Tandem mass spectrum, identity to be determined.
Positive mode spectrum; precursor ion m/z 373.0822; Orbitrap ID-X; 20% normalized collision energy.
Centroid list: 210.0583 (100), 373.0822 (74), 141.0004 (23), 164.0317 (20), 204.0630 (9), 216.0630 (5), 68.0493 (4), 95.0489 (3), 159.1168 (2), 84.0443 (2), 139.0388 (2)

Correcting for [M+H]+, the parent compound comes out at 373.0822 - 1.0073 = 372.0749 Da.
There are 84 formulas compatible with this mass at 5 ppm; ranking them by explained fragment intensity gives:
C10H17FN4O8S -0.5 ppm, 100%
C16H15F3N2O3S -1.7 ppm, 100%
C11H21N2O8PS -1.9 ppm, 100%
The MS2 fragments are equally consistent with C16H15F3N2O3S and with C10H17FN4O8S; C16H15F3N2O3S is the formula (-1.7 ppm, RDBE 9).
Identify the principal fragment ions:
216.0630 C10H9F3NO+, loss of C6H7NO2S
210.0583 C10H12NO2S+, loss of C6H4F3NO
204.0630 C9H9F3NO+, loss of C7H7NO2S
164.0317 C6H5F3NO+, loss of C10H11NO2S
141.0004 C6H5O2S+, loss of C10H11F3N2O
68.0493 C4H6N+, loss of C12H10F3NO3S
Fragment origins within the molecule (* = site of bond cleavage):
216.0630 *CCC(C*)Oc1cc(C(F)(F)F)ccn1
210.0583 *C1CCN(S(=O)(=O)c2ccccc2)C1
164.0317 *Oc1cc(C(F)(F)F)ccn1
141.0004 *S(=O)(=O)c1ccccc1
Answer: C16H15F3N2O3S, O=S(=O)(c1ccccc1)N1CCC(Oc2cc(C(F)(F)F)ccn2)C1
